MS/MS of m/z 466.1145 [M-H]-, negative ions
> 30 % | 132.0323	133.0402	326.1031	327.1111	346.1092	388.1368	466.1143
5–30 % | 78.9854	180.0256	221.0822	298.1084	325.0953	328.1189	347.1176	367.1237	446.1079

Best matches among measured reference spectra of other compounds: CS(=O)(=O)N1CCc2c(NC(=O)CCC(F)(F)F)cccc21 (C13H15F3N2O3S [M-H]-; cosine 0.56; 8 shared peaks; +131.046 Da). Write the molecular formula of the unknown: C20H20F3N5O3S. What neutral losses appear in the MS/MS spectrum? FH (hydrogen fluoride) to 446.1079. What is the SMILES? CN(c1cccc(CNc2nc(Nc3ccc(O)cc3)ncc2C(F)(F)F)c1)S(C)(=O)=O. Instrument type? Orbitrap ID-X, MSn scans merged into one pseudo-MS2. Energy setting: NCE 20/30/40/45/60 merged.
